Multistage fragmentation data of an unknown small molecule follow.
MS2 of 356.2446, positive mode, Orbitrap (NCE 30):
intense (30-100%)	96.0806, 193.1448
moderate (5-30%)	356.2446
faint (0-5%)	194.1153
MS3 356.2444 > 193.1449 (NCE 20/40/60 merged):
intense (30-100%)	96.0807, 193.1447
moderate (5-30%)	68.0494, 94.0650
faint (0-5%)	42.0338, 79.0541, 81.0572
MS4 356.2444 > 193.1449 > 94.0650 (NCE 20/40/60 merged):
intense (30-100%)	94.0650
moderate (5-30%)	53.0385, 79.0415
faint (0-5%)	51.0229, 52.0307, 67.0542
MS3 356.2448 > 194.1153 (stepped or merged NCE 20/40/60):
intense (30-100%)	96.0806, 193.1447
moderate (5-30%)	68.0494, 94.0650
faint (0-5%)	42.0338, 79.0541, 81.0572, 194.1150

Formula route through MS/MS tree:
C20H30N5O+ -(C10H13NO)-> C10H17N4+ -(C4H9N3)-> C6H8N+
C20H30N5O+ -(C11H16N)-> C9H14N4O+
ADDUCT: [M+H]+
FORMULA: C20H29N5O
SMILES: CCn1cnnc1C1CCN(CC(=O)N(c2ccccc2)C(C)C)CC1
